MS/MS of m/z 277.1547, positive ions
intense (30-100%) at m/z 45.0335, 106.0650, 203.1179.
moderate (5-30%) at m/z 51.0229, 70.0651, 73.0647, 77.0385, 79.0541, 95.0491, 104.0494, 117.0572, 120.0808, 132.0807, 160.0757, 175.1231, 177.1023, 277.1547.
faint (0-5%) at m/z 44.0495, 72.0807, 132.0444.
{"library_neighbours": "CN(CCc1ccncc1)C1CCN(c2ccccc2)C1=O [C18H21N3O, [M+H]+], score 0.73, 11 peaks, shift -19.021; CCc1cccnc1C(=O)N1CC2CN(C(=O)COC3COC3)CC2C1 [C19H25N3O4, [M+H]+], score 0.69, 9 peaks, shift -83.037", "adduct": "[M+H]+", "formula": "C15H20N2O3", "diagnostic_ions": "70.0651 = pyrrolinium (proline/pyrrolidine immonium)", "rdbe": "7", "groups": "amide; lactam; benzene ring", "smiles": "CCOC(C)C(=O)NC1CCN(c2ccccc2)C1=O", "instrument": "Orbitrap ID-X, MSn scans merged into one pseudo-MS2", "collision_energy": "NCE 15/20/40/60 merged"}
